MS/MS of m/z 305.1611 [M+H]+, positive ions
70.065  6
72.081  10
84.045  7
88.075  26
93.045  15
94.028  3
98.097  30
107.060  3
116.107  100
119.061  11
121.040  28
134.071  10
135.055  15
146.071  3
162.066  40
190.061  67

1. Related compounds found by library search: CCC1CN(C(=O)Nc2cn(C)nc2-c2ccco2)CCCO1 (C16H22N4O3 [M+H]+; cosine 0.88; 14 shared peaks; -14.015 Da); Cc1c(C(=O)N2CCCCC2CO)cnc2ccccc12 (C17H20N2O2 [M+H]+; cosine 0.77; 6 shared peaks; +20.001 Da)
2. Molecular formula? C15H20N4O3
3. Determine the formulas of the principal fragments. 190.061 C9H8N3O2+, 162.066 C8H8N3O+, 116.107 C6H14NO+
4. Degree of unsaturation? 8
5. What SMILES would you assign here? CC1COCCCN1C(=O)Nc1cn(C)nc1-c1ccco1
6. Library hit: N-[3-(furan-2-yl)-1-methyl-1H-pyrazol-4-yl]-3-methyl-1,4-oxazepane-4-carboxamide
7. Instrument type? Bruker timsTOF Pro 2
8. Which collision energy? 40 eV
9. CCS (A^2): 168.2
